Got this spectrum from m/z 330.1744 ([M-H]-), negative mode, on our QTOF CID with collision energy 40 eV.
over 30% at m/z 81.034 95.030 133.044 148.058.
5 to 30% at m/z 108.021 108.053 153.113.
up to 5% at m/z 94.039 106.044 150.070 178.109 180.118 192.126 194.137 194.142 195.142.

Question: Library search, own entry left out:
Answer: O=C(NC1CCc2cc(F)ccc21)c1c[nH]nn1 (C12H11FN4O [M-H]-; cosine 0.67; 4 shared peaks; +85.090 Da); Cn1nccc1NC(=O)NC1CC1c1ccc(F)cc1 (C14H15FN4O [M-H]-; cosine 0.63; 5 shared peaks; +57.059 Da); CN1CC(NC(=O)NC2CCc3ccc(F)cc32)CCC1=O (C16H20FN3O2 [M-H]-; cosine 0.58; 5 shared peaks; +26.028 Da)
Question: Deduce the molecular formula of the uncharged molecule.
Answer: C17H22FN5O
Question: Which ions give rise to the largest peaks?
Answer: 148.058 C9H7FN-, 133.044 C9H6F-, 108.021 C4H2N3O-, 95.030 C6H4F-, 94.039 C4H4N3-
Question: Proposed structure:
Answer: N(C(=O)Nc1cnn(CCN(C)C)c1)C1CCc2cc(F)ccc21
Question: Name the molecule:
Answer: 3-{1-[2-(dimethylamino)ethyl]-1H-pyrazol-4-yl}-1-(5-fluoro-2,3-dihydro-1H-inden-1-yl)urea
